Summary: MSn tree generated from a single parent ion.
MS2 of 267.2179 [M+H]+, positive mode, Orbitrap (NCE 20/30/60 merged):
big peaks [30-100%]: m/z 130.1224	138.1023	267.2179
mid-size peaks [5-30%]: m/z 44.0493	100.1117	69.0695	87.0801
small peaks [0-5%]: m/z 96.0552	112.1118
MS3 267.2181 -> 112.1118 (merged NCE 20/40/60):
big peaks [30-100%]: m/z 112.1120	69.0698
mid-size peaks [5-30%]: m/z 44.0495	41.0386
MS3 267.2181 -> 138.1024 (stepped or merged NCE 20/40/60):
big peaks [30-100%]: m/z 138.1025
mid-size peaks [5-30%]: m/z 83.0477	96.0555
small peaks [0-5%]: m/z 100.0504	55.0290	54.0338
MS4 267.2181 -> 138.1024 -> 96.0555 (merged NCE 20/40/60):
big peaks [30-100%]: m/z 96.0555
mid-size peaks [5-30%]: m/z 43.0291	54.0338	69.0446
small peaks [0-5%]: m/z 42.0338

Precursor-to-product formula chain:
C14H27N4O+ -(C7H13N3O)-> C7H14N+
C14H27N4O+ -(C7H15NO)-> C7H12N3+ -(C3H6)-> C4H6N3+
Assigned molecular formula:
C14H26N4O
Give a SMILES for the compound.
CC(N(C)Cc1nnc2n1CCCCC2)C(C)(C)O
